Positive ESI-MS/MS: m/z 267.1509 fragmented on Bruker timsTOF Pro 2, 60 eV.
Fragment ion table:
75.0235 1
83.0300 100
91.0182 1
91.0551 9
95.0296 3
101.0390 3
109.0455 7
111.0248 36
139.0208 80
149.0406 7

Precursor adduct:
[M+H]+
Neutral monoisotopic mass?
266.1431
What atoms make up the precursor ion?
C14H20FN2O2+
Peak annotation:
149.0406 C9H6FO+, 139.0208 C7H4FO2+, 111.0248 C6H4FO+, 109.0455 C7H6F+, 83.0300 C5H4F+
Best-fit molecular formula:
C14H19FN2O2
Top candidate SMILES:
CCOc1c(F)cccc1C(=O)N1CCCNCC1
